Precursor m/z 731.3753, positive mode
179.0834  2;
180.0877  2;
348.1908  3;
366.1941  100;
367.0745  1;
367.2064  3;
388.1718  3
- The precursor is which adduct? [2M+H]+
- Suggest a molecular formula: C20H23N5O2
- Peak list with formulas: 366.1941 C20H24N5O2+
- What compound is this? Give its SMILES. Cc1cc(C)cc(-c2cc(NC(=O)C3CCOC3c3nccn3C)[nH]n2)c1
- Compound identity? (2R,3R)-N-[3-(3,5-dimethylphenyl)-1H-pyrazol-5-yl]-2-(1-methyl-1H-imidazol-2-yl)oxolane-3-carboxamide
- Instrument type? Bruker timsTOF Pro 2
- CE: 40 eV
- Collision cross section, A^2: 271.1
